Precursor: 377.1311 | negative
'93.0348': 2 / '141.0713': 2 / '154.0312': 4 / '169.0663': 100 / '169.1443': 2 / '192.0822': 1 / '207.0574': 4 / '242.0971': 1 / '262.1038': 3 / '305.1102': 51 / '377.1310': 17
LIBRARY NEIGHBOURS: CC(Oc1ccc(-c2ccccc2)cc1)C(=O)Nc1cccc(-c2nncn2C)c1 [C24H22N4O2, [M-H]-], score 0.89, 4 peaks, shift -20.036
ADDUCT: [M-H]-
CANDIDATE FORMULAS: C23H23O3P (-0.3 ppm), C22H19FN2O3 (+1.1 ppm), C17H28ClFN2S2 (+4.6 ppm), C30H18 (-6.5 ppm); 129 CHNOPSFCl formulas within 10 ppm
FORMULA: C22H19FN2O3
FRAGMENTS: 207.0574 C10H8FN2O2-, 169.0663 C12H9O-
NAME: 5-(2-{[1,1'-biphenyl]-4-yloxy}propanamido)-2-fluorobenzamide
SMILES: CC(Oc1ccc(-c2ccccc2)cc1)C(=O)Nc1ccc(F)c(C(N)=O)c1
INSTRUMENT: Bruker timsTOF Pro 2
COLLISION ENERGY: stepped 20/40/60 eV
CCS: 200.9
